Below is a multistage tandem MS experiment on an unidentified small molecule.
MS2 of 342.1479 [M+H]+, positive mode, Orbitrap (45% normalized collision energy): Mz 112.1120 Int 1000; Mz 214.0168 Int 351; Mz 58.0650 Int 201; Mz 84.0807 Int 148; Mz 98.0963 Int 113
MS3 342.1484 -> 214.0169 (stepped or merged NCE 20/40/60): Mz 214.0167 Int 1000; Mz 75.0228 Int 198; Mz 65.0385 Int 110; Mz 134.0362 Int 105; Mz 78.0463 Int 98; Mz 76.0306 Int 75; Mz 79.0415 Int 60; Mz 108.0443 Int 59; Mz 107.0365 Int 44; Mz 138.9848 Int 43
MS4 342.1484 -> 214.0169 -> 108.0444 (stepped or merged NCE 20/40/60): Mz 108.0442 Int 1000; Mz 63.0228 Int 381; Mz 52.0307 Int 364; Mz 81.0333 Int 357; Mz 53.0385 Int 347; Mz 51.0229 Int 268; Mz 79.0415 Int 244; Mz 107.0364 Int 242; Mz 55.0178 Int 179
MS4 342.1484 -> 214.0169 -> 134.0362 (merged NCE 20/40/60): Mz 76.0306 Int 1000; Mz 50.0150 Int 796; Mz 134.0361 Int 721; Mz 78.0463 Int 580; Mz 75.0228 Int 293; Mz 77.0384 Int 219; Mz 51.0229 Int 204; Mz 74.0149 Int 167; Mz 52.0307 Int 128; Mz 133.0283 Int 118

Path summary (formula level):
C15H24N3O4S+ -(C7H16N2)-> C8H8NO4S+ -(C2H2O3S)-> C6H6NO+
C15H24N3O4S+ -(C7H16N2)-> C8H8NO4S+ -(H2NO2S)-> C8H6O2+
{"formula": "C15H23N3O4S", "class": "Benzenesulfonamides", "name": "Levosulpiride", "smiles": "CCN1CCCC1CNC(=O)c1cc(S(N)(=O)=O)ccc1OC"}
